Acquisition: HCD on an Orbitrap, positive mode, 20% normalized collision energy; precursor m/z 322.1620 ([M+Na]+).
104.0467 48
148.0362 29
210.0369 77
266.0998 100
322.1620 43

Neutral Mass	299.1733
Formula	C15H25NO5
Precursor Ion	C15H25NNaO5+
Fragments	266.0998 C11H17NNaO5+; 210.0369 C7H9NNaO5+; 104.0467 C5H7NNa+
Neutral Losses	C4H8 (butene) to 266.0998
Smiles	O(C(=O)NC1(C(=O)OC(C)(C)C)C=CC(O)C1)C(C)(C)C
